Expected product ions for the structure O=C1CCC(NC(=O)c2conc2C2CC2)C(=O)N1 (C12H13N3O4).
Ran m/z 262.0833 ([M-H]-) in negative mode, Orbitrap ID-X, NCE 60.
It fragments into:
41.9981	100 (CNO-)
110.0242	61 (C5H4NO2-)
127.0508	22 (C5H7N2O2-)
109.0402	17 (C5H5N2O-)
82.0293	16 (C4H4NO-)
108.0450	9 (C6H6NO-)
41.0028	5 (C2HO-)
67.0296	5 (C3H3N2-)
